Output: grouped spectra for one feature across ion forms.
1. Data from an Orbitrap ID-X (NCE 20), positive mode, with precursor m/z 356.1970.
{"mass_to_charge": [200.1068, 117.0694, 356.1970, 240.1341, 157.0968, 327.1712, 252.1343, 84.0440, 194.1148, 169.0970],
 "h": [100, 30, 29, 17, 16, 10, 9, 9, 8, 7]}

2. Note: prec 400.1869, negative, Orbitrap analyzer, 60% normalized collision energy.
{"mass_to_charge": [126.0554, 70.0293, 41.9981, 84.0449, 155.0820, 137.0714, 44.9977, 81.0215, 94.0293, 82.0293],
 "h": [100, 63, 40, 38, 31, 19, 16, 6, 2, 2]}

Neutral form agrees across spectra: 355.1897 from 356.1970 as [M+H]+, 355.1887 from 400.1869 as [M+HCOO]-.
Which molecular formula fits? C20H25N3O3. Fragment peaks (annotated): from the [M+HCOO]- precursor, 155.0820 C7H11N2O2-, 126.0554 C6H8NO2-, 84.0449 C4H6NO-, 70.0293 C3H4NO-, 41.9981 CNO-. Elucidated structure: CC1(C(=O)NC2CC(=O)N(C3CC3c3ccccc3)C2)CCC(=O)NC1.
